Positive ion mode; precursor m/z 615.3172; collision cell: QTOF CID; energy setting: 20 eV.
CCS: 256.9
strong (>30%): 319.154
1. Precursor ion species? [2M+Na]+
2. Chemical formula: C17H20N4O
3. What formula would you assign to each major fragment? 319.154 C17H20N4NaO+
